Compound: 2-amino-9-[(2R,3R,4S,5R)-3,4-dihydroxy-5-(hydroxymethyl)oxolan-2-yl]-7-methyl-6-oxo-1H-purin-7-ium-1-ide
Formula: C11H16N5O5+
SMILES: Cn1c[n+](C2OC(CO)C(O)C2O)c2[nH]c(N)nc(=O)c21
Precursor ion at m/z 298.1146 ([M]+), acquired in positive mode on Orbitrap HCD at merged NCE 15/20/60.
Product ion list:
- 167.0566 (26%)
- 166.0726 (100%)
- 149.0459 (7%)
- 142.0611 (4%)
- 124.0505 (9%)
